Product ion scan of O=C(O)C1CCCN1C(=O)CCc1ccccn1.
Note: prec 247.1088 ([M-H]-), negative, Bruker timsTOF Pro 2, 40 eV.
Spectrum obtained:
data <- data.frame(x = c(92.051, 114.056, 132.043),
  relInt = c(11, 100, 6),
  label = c("C6H6N-", "C5H8NO2-", NA))
Collision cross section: 158.9
